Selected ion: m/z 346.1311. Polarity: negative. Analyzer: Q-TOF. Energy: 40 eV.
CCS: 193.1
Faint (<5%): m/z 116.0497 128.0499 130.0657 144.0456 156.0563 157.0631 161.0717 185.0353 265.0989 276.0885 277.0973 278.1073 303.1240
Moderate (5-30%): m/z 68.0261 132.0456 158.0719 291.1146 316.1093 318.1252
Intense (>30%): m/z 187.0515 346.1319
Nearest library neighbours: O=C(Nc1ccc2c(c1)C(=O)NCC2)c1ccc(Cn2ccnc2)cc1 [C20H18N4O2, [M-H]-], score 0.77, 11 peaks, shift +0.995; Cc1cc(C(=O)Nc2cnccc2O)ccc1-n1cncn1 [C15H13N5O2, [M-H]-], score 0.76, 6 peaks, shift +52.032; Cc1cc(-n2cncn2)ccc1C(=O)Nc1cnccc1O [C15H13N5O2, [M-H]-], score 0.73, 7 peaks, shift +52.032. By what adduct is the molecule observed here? [M-H]-. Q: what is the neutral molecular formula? C19H17N5O2. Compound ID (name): N-(1-oxo-1,2,3,4-tetrahydroisoquinolin-7-yl)-4-[(1H-1,2,4-triazol-1-yl)methyl]benzamide. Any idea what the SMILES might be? O=C(Nc1ccc2c(c1)C(=O)NCC2)c1ccc(Cn2cncn2)cc1.
